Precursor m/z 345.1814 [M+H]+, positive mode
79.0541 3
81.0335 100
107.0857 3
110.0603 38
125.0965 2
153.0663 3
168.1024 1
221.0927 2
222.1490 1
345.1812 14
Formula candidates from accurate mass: C19H24N2O4 (+1.5 ppm), C17H21FN6O (-5.7 ppm), C12H29FN4O2S2 (+7.3 ppm); 52 CHNOPSFCl formulas within 10 ppm. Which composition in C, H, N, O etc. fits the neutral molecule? C19H24N2O4. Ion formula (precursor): C19H25N2O4+. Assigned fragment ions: 153.0663 C7H9N2O2+, 110.0603 C6H8NO+, 81.0335 C5H5O+, 79.0541 C6H7+. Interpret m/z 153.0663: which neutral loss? C12H16O2. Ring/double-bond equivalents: 9. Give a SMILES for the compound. c1ccc(CN(Cc2ccco2)C(=O)NC2CCCC3OCCC23)o1. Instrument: Bruker timsTOF Pro 2. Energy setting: 20/40/60 eV combined. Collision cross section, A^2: 181.3.
